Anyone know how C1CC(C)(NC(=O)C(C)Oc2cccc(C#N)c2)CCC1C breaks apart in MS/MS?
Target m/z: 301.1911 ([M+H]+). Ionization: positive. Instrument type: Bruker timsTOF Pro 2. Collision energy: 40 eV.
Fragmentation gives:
91.055,55; 102.035,85; 103.055,23; 111.117,30; 116.050,51; 118.066,257; 119.049,47; 120.046,21; 128.050,33; 146.060,999
Ion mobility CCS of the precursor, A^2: 176.8
